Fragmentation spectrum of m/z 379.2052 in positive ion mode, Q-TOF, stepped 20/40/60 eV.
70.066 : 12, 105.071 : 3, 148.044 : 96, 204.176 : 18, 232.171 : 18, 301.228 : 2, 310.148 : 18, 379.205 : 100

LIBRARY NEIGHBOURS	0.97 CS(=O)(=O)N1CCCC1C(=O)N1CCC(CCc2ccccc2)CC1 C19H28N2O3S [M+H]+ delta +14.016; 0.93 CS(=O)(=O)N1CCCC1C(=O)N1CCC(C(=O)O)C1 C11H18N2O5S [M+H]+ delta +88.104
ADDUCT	[M+H]+
CANDIDATE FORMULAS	C20H30N2O3S (+0.6 ppm), C12H26N8O6 (+1.0 ppm), C21H31O4P (+5.1 ppm); 60 CHNOPSFCl formulas within 10 ppm
FORMULA	C20H30N2O3S
PRECURSOR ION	C20H31N2O3S+
FRAGMENTS	232.171 C15H22NO+; 204.176 C14H22N+; 148.044 C5H10NO2S+; 70.066 C4H8N+
SMILES	Cc1ccc(CCC2CCN(C(=O)C3CCCN3S(C)(=O)=O)CC2)cc1
